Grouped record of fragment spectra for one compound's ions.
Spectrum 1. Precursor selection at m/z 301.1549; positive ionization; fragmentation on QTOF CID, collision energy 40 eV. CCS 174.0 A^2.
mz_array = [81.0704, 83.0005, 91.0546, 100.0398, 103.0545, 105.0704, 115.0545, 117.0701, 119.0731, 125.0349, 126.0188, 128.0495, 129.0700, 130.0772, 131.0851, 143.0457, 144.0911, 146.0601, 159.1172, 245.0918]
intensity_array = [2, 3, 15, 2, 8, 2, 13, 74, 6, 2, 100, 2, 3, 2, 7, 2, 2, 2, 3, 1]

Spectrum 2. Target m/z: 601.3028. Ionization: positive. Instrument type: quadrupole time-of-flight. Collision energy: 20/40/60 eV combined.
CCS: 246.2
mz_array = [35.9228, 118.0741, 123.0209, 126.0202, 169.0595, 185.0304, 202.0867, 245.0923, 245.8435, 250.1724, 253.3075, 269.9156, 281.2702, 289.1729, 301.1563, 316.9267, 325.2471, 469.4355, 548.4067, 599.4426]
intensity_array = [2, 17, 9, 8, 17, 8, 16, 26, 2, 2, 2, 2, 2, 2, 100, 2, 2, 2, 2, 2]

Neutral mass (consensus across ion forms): 300.1476 from 301.1549 as [M+H]+, 300.1478 from 601.3028 as [2M+H]+
Q: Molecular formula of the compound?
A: C17H20N2O3
Q: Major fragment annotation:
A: from the [2M+H]+ precursor, 301.1563 C17H21N2O3+; 245.0923 C13H13N2O3+; 169.0595 C7H9N2O3+; 126.0202 C5H4NO3+
Q: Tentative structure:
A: COc1cc(C(=O)N2CC(c3ccccc3)CC2(C)C)on1
